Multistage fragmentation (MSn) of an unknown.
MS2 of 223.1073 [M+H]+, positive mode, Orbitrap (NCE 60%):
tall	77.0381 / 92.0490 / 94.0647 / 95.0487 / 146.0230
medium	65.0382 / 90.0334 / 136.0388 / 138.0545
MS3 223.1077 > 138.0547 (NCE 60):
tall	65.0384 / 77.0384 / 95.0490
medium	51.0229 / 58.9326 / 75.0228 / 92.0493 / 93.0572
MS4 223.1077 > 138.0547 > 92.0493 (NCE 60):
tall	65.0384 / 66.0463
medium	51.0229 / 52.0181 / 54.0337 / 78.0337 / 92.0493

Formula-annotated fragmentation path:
C11H15N2O3+ -(C4H7NO)-> C7H8NO2+ -(CH2O2)-> C6H6N+
FORMULA: C11H14N2O3
SMILES: CC(C)NC(=O)Nc1cccc(C(=O)O)c1
